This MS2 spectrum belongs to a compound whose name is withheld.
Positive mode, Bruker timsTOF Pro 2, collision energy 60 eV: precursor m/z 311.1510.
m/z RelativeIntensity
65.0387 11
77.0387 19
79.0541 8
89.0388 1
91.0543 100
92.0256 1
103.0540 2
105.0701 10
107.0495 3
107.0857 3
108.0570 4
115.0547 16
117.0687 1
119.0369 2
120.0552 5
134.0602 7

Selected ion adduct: [M+H]+. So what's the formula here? C17H18N4O2. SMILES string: COc1cccc(-c2nnn(CCOc3ccc(C)cc3)n2)c1.
